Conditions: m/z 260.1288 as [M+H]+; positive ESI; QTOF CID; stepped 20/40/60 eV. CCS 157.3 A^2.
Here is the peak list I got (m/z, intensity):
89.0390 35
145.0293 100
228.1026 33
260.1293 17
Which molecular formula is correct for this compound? C15H17NO3
Moieties: amide; methoxy; benzene ring; piperidine; furan
Structure, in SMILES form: COC1CCCN(C(=O)c2cc3ccccc3o2)C1
